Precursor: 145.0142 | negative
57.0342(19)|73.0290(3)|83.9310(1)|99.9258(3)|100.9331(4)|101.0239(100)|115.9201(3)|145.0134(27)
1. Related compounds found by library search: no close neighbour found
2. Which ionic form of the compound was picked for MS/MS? [M-H]-
3. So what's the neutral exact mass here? 146.0215
4. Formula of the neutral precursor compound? C5H6O5
5. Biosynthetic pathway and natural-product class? Fatty acids; Fatty Acids and Conjugates; Dicarboxylic acids
6. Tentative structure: O=C(O)CCC(=O)C(=O)O
7. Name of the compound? 2-ketoglutaric acid
8. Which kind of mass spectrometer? Orbitrap ID-X, MSn scans merged into one pseudo-MS2
9. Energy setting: merged NCE 15/20/40/60
